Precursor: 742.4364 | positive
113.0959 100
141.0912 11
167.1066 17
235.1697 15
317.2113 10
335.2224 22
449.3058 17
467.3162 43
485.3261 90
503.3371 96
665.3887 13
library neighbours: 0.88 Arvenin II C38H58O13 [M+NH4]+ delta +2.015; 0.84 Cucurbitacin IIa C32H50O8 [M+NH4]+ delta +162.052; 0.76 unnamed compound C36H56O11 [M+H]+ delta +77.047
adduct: [M+NH4]+
neutral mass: 724.4034
formula: C38H60O13
groups: ester, ketone, alcohol, glycoside, steroid-type tetracycle
smiles: CC(=O)OC(C)(C)CCC(=O)C(C)(O)C1C(O)CC2(C)C3CC=C4C(CC(O)C(OC5OC(CO)C(O)C(O)C5O)C4(C)C)C3(C)C(=O)CC12C
instrument: Orbitrap ID-X
collision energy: NCE 20
